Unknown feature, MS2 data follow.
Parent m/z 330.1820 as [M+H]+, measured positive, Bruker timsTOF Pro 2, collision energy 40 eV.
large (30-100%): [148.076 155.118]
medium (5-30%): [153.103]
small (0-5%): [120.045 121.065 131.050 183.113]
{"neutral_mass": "329.1739", "precursor_ion": "C18H24N3O3+", "fragments": "183.113 C9H15N2O2+; 155.118 C8H15N2O+; 153.103 C8H13N2O+; 148.076 C9H10NO+", "formula": "C18H23N3O3", "rdbe": "9", "groups": "amide, lactam, secondary amine, benzene ring, piperidine", "smiles": "O=C(C1NCCOc2ccccc21)N1CCC2(CCNC2=O)CC1"}
